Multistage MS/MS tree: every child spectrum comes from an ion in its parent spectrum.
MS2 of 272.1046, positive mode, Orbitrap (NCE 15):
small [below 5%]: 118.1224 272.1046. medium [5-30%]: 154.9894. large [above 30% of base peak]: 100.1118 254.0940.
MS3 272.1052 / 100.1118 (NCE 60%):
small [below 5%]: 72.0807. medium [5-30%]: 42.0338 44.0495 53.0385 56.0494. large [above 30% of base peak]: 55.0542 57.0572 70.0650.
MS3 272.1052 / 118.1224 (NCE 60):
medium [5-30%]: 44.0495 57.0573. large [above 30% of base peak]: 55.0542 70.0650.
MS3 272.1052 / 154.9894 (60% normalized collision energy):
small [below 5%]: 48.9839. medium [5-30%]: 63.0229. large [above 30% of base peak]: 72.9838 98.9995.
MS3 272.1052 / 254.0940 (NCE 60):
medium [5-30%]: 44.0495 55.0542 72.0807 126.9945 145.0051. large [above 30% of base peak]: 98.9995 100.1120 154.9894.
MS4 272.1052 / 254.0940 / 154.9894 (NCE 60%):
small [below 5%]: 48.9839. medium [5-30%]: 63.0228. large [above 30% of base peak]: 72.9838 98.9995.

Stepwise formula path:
C13H19ClNO3+, minus C7H5ClO3 gives C6H14N+
C13H19ClNO3+, minus C7H3ClO2 gives C6H16NO+
C13H19ClNO3+, minus C6H15NO gives C7H4ClO2+
C13H19ClNO3+, minus H2O gives C13H17ClNO2+, minus C6H13N gives C7H4ClO2+
Ionization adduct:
[M+H]+
Formula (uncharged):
C13H18ClNO3
What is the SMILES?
CCN(CC(C)(C)O)C(=O)c1cc(Cl)ccc1O
